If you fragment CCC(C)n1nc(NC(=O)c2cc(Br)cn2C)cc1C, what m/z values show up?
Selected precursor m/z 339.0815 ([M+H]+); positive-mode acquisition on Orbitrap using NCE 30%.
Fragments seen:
81.0573;119, 124.0506;371, 159.9758;1000, 180.1135;121
185.9553;126, 203.0931;105, 283.0197;128, 321.0717;60
